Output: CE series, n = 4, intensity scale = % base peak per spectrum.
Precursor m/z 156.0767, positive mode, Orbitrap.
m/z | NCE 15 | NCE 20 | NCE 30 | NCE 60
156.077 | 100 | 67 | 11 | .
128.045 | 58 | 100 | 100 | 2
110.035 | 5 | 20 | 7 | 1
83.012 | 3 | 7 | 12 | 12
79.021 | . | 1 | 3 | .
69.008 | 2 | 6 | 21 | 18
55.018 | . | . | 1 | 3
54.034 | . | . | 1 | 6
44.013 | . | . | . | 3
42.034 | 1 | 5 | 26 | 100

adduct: [M+H]+
formula: C6H9N3O2
smiles: CCn1nnc(C)c1C(=O)O
name: 1-ethyl-4-methyl-1H-1,2,3-triazole-5-carboxylic acid
